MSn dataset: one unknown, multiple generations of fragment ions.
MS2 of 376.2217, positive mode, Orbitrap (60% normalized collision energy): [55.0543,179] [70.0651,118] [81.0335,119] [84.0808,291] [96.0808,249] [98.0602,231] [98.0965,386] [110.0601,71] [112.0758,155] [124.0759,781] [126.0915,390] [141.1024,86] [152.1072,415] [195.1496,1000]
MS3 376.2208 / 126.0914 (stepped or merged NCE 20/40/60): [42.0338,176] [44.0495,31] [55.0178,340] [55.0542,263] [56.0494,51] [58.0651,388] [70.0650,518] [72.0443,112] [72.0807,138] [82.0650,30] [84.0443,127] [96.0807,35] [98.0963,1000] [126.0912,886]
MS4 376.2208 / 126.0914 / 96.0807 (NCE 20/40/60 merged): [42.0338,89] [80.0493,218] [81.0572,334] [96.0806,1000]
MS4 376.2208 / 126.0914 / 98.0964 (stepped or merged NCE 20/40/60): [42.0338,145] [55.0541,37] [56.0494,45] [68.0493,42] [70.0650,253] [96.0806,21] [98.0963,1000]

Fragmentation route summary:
C18H29F3N3O2+, minus C11H17F3N2O gives C7H12NO+, minus CH2O gives C6H10N+
C18H29F3N3O2+, minus C11H17F3N2O gives C7H12NO+, minus CO gives C6H12N+
{"adduct": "[M+H]+", "formula": "C18H28F3N3O2", "smiles": "C1C(C(=O)NCC2CC2)CCCN1CC(=O)N1CCCC(C(F)(F)F)C1"}
